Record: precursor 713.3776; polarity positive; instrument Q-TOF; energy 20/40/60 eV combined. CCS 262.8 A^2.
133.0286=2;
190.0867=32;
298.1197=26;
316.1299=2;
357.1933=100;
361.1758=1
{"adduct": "[2M+H]+", "formula": "C19H24N4O3", "fragments": "357.1933 C19H25N4O3+, 298.1197 C16H16N3O3+, 190.0867 C11H12NO2+", "groups": "amide, benzene ring, piperidine", "smiles": "CCN(C)C(=O)c1cccc(C(=O)N2CCC(c3nc(C)no3)CC2)c1"}
